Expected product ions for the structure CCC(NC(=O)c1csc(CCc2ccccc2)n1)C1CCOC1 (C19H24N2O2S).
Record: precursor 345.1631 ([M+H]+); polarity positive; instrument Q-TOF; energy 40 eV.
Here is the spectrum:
91.055 4%; 95.086 4%; 162.038 3%; 188.054 3%; 215.065 7%; 216.049 100%; 218.046 6%
